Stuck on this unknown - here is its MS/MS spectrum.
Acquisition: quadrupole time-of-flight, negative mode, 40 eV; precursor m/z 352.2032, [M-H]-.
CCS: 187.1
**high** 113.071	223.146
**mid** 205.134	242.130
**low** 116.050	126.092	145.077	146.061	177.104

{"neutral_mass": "353.2103", "formula": "C21H27N3O2", "rdbe": "10", "smiles": "O=C(NCc1cc2ccccc2[nH]1)C1CCCN1C(=O)C1CCCCC1"}
